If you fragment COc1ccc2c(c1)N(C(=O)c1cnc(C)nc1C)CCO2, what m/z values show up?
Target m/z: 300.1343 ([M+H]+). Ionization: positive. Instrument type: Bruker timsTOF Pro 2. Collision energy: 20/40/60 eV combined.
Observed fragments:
66.034: 7 | 80.050: 10 | 94.029: 41 | 96.045: 4 | 107.061: 14 "C6H7N2+" | 135.056: 79 "C7H7N2O+" | 136.076: 3 "C8H10NO+" | 137.071: 18 "C7H9N2O+" | 171.032: 4 | 227.058: 7 | 242.082: 14 | 243.079: 7 | 244.084: 11 | 259.108: 28 | 268.108: 3 "C15H14N3O2+" | 300.135: 100 "C16H18N3O3+"
